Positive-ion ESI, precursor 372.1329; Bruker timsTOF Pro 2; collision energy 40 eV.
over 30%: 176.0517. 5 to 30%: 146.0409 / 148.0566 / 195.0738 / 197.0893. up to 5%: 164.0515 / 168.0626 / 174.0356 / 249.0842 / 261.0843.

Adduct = [M+H]+
Neutral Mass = 371.1245
Formula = C20H16F3N3O
Rdbe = 13
Smiles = O=C(c1cnc2ccc(F)cc2c1)N1CCN(c2cc(F)ccc2F)CC1
